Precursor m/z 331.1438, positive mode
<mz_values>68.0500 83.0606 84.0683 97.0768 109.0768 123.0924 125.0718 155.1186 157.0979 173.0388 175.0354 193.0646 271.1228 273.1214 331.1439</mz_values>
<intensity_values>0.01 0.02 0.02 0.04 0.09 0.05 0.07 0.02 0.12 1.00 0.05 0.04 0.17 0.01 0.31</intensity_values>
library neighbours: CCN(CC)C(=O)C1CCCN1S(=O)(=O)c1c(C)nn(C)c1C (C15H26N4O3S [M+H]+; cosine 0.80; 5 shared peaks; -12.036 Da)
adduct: [M+H]+
formula: C13H22N4O4S
fragments: 271.1228 C11H19N4O2S+; 173.0388 C6H9N2O2S+; 157.0979 C7H13N2O2+
groups: amide; methoxy; sulfonamide; piperazine; pyrazole
smiles: COCC(=O)N1CCN(S(=O)(=O)c2c(C)nn(C)c2C)CC1
instrument: Bruker timsTOF Pro 2
collision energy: 20/40/60 eV combined
ccs: 171.4
